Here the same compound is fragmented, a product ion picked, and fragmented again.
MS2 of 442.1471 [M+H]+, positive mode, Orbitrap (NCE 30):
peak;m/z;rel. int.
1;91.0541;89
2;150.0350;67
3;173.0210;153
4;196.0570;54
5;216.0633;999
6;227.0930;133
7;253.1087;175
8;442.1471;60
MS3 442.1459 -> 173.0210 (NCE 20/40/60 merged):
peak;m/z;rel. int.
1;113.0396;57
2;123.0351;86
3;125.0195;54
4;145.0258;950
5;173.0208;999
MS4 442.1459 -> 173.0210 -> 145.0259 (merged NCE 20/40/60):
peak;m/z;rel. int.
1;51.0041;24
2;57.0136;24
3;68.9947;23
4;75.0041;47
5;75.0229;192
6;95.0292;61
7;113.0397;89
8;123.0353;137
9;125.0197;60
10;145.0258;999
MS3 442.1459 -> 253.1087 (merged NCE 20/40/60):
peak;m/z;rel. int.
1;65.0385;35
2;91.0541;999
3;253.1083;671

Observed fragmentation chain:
C22H19F3N5O2+ -(C14H15N5O)-> C8H4F3O+ -(CO)-> C7H4F3+
C22H19F3N5O2+ -(C8H6F3NO)-> C14H13N4O+
1. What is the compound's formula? C22H18F3N5O2
2. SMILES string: O=C(NCCn1ncc2c(=O)n(Cc3ccccc3)cnc21)c1ccccc1C(F)(F)F
